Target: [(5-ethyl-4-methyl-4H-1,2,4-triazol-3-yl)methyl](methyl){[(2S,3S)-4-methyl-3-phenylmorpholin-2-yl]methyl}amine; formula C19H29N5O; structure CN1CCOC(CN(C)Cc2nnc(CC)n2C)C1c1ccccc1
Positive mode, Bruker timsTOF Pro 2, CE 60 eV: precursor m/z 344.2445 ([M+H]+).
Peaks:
> 70.0652 = 9
> 86.0608 = 6
> 91.0548 = 33
> 96.0575 = 2
> 99.0681 = 3
> 103.0546 = 2
> 115.0549 = 38
> 117.0708 = 100
> 118.0661 = 65
> 124.0883 = 76
> 126.1030 = 2
> 134.0970 = 20
> 144.0817 = 7
> 146.0976 = 57
> 158.0987 = 5
> 160.1121 = 5
